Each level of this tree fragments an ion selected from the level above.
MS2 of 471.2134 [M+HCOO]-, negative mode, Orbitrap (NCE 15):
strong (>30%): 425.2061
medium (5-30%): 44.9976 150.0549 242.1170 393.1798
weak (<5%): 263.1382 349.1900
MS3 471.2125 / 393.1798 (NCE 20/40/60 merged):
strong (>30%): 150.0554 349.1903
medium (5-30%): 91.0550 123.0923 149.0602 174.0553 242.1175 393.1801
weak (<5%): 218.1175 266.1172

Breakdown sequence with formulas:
C25H31N2O7-, minus C2H6O3 gives C23H25N2O4-
Q: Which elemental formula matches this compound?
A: C24H30N2O5
Q: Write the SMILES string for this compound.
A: c1cccc(CC(NC(=O)C(CC(C)C)NC(=O)c2ccc(OC)cc2)C(=O)OC)c1
